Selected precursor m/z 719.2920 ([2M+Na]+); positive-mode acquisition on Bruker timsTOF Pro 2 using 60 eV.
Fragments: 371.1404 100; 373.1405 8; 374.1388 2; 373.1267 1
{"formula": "C18H24N2O3S"}
